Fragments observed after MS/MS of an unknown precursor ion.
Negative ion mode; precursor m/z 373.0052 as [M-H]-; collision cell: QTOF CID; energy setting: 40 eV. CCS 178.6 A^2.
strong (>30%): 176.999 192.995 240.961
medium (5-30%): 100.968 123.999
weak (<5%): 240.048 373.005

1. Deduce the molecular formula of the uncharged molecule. C13H9F3N4O2S2
2. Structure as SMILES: O=S(=O)(Nc1nnc2ccccn12)c1ccc(SC(F)(F)F)cc1
